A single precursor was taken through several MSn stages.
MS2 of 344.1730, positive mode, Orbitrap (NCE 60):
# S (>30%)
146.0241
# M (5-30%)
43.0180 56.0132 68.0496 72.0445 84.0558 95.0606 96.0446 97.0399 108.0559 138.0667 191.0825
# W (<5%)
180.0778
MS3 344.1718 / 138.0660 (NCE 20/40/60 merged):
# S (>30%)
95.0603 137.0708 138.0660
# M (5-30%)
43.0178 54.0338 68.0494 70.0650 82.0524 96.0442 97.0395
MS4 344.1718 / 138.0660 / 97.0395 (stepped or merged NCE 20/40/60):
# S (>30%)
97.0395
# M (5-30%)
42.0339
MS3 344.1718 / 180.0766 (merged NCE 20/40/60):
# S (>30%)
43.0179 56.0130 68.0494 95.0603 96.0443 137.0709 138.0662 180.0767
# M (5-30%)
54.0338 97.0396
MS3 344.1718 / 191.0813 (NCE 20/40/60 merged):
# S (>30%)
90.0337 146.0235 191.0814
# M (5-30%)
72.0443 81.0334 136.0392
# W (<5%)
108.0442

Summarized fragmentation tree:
C17H22N5O3+, minus C11H14N2O2 gives C6H8N3O+, minus C2H3N gives C4H5N2O+
C17H22N5O3+, minus C9H12N2O gives C8H10N3O2+
C17H22N5O3+, minus C7H11N3O gives C10H11N2O2+
What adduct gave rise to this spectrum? [M+H]+
MolecularFormula: C17H21N5O3
Translate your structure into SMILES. Cc1nc(C2CCN(C(=O)Nc3ccc(C(=O)N(C)C)cc3)C2)no1
